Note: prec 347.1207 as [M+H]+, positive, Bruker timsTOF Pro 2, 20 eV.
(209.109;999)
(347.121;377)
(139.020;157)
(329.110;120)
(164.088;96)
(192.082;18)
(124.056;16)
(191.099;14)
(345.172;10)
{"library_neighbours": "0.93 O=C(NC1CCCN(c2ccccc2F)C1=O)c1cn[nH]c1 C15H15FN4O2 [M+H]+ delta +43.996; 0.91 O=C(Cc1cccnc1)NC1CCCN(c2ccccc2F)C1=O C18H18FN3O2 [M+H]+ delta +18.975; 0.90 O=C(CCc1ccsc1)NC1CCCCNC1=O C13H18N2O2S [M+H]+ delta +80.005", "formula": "C18H16F2N2O3", "fragments": "329.110 C18H15F2N2O2+; 139.020 C7H4FO2+", "rdbe": "11", "smiles": "O=C(NC1CCCN(c2ccccc2F)C1=O)c1ccc(O)cc1F"}
